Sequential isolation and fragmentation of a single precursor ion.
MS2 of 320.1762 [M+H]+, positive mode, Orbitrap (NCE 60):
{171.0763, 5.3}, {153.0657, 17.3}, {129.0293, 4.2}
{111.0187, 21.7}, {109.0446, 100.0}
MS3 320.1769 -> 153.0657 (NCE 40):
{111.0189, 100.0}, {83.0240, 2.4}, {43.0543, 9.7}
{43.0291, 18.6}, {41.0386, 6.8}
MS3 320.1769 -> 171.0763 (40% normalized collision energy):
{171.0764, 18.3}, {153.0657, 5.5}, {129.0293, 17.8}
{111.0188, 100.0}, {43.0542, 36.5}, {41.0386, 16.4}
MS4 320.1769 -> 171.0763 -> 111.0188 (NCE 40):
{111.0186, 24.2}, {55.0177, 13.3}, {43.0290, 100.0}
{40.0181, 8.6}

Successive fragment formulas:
C17H23FN3O2+ -(C10H14FN)-> C7H9N2O2+
Give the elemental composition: C17H22FN3O2. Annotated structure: n1(CCC)cc(C(=O)NCc2ccc(F)cc2)c(OCCC)n1.
